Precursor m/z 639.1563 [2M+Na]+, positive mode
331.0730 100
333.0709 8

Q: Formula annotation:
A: C14H16N2O4S
Q: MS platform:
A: Bruker timsTOF Pro 2
Q: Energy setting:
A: 20 eV
Q: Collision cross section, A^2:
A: 256.6
